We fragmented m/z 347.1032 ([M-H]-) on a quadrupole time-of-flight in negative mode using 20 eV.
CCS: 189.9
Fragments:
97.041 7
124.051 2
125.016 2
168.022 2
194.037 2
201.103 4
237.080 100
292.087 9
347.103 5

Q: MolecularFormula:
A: C15H17ClN6O2
Q: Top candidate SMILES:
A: Cc1cc(Cl)ccc1C(=O)N1CCN(C(=O)Cn2cnnn2)CC1
